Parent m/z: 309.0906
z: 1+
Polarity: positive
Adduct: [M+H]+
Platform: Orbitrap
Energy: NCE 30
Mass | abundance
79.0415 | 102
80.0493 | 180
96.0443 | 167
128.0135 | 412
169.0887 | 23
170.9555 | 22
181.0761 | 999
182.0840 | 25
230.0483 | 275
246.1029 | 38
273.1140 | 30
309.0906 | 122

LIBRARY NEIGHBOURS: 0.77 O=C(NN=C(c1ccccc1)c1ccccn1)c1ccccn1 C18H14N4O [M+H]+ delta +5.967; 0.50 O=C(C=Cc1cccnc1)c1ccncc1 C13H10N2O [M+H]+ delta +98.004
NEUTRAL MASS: 308.0829
CANDIDATE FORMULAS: C17H13ClN4 (+1.5 ppm), C7H11ClF2N10 (+2.8 ppm), C7H13F5N6S (-3.0 ppm); 34 CHNOPSFCl formulas within 5 ppm
FORMULA: C17H13ClN4
NAME: JIB 04
SMILES: Clc1ccc(NN=C(c2ccccc2)c2ccccn2)nc1
